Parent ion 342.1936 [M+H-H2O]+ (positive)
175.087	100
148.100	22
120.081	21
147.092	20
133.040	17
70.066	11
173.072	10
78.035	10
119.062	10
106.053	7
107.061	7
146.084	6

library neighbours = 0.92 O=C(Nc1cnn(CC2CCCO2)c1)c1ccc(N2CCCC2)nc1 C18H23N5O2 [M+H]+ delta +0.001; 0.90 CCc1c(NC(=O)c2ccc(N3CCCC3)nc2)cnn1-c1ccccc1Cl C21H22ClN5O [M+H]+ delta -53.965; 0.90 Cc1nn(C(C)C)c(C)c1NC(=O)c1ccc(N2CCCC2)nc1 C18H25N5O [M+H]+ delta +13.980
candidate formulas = C17H33Cl2F2N (+3.0 ppm), C18H25N5O3 (+3.2 ppm), C16H27F2N5S (+3.8 ppm), C15H29N5O3S (-6.2 ppm); 39 CHNOPSFCl formulas within 10 ppm
formula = C18H25N5O3
fragments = 175.087 C10H11N2O+; 148.100 C9H12N2+; 147.092 C9H11N2+; 133.040 C7H5N2O+; 120.081 C8H10N+
smiles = Cn1cc(C2(C)CN(C(=O)c3c[nH]nc3C3CCOCC3)CCO2)cn1
instrument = Bruker timsTOF Pro 2
collision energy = 60 eV
ccs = 182.4
